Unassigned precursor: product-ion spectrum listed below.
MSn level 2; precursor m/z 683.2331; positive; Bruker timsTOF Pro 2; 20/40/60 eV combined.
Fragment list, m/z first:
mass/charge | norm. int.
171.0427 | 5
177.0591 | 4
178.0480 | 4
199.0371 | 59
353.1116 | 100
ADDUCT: [2M+Na]+
NEUTRAL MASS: 330.1216
PRECURSOR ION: C34H36N4NaO10+
FRAGMENTS: 353.1116 C17H18N2NaO5+, 199.0371 C10H8NaO3+, 171.0427 C9H8NaO2+
FORMULA: C17H18N2O5
RDBE: 10
GROUPS: carboxylic acid; amide; benzene ring
SMILES: CC(C)c1cc(C(=O)NC(C(=O)O)c2ccc3c(c2)CCO3)no1
